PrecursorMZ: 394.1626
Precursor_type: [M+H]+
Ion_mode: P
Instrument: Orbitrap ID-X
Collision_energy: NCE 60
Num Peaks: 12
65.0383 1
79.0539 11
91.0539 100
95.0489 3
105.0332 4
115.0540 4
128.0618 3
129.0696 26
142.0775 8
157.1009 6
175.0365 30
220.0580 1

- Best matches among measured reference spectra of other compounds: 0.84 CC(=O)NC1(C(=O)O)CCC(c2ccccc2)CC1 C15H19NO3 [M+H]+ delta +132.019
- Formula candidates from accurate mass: C21H22F3NO3 (+0.4 ppm), C16H25F6NOS (-2.0 ppm), C16H23ClF3N5O (+2.5 ppm), C16H26ClF2N5S (-3.1 ppm), C14H29ClFNO8 (-3.2 ppm); 56 CHNOPSFCl formulas within 5 ppm
- What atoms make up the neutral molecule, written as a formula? C21H22F3NO3
- Report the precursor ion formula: C21H23F3NO3+
- Substructure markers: 91.0539 = benzyl/tropylium
- Functional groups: amide, alcohol, benzene ring, trifluoromethyl
- Structural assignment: O=C(Cc1ccc(OC(F)(F)F)cc1)NC1CCC(O)(c2ccccc2)CC1
